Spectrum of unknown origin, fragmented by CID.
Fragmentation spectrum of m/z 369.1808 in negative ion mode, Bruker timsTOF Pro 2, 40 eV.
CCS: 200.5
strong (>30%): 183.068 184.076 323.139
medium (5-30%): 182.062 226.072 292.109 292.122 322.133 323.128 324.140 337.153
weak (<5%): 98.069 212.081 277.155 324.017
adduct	[M-H]-
neutral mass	370.1893
precursor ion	C21H25N2O4-
fragments	323.139 C19H19N2O3-, 322.133 C19H18N2O3-, 292.122 C18H16N2O2-, 184.076 C12H10NO-, 182.062 C12H8NO-
formula	C21H26N2O4
rdbe	10
groups	amide, methoxy, aniline nitrogen, benzene ring
smiles	COc1ccccc1Nc1ccccc1C(=O)NCC1(OC)CCOCC1
